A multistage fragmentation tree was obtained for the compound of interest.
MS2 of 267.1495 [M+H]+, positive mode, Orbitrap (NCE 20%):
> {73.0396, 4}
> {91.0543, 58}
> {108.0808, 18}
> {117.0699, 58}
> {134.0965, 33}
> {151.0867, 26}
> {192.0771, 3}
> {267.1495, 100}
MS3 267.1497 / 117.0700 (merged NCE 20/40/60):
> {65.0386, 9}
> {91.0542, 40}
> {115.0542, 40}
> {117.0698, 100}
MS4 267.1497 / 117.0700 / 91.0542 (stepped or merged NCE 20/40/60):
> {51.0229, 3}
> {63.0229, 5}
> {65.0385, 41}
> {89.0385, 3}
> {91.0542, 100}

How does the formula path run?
C17H19N2O+, minus C8H10N2O gives C9H9+, minus C2H2 gives C7H7+
{"formula": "C17H18N2O", "smiles": "O=C(NCc1ccccc1)NC1Cc2ccccc2C1"}
